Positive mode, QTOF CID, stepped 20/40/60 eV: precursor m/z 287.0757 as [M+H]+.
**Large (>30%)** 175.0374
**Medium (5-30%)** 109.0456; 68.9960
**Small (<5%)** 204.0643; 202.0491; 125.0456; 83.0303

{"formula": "C11H9F3N4O2", "precursor_ion": "C11H10F3N4O2+", "smiles": "N(Cc1ccc(OC(F)(F)F)cc1)C(=O)c1cn[nH]n1"}
